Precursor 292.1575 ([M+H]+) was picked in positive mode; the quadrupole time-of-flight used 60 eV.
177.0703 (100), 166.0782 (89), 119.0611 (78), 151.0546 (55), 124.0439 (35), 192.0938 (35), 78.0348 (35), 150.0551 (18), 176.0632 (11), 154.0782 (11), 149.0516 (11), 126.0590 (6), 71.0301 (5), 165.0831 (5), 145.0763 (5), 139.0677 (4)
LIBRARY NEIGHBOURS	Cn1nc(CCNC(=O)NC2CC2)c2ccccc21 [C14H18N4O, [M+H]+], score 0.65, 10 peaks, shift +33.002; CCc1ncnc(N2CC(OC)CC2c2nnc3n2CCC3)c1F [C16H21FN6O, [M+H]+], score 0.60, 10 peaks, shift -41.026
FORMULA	C14H18FN5O
FRAGMENTS	192.0938 C10H11FN3+; 176.0632 C9H7FN3+; 166.0782 C8H9FN3+; 154.0782 C7H9FN3+; 124.0439 C6H5FN2+
RDBE	8
GROUPS	methoxy, pyrrolidine, imidazole, pyrimidine, aryl fluoride
SMILES	CCc1ncnc(N2CC(OC)CC2c2ncc[nH]2)c1F
